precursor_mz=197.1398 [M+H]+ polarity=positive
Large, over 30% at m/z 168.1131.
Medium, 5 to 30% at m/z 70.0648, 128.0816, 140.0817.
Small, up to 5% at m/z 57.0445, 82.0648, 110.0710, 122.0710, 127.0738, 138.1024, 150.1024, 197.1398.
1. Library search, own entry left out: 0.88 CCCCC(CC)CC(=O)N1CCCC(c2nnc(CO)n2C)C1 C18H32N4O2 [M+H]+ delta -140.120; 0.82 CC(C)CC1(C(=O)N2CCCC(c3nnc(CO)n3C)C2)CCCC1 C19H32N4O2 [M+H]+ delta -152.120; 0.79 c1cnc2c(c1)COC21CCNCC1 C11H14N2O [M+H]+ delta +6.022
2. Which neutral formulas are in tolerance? C9H16N4O (+0.6 ppm)
3. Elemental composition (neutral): C9H16N4O
4. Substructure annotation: alcohol; secondary amine; piperidine
5. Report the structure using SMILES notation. C1NCCCC1c1nnc(CO)n1C
6. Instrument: Orbitrap ID-X
7. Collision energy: NCE 45
